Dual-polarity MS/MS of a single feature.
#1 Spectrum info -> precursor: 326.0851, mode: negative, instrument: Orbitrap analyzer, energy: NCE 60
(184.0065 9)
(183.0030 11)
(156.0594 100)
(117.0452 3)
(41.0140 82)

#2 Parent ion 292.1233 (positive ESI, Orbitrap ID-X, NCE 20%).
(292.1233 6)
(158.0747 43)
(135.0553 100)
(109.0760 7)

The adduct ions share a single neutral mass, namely 291.1157 from 326.0851 as [M+Cl]-; 291.1160 from 292.1233 as [M+H]+.
Identify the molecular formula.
C13H17N5OS
Can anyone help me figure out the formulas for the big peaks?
from the [M+H]+ precursor, 158.0747 C6H12N3S+; 135.0553 C7H7N2O+; 109.0760 C6H9N2+
Molecular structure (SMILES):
CC(C)(C)c1nsc(NC(=O)NCc2cccnc2)n1
Name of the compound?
3-(3-tert-butyl-1,2,4-thiadiazol-5-yl)-1-[(pyridin-3-yl)methyl]urea
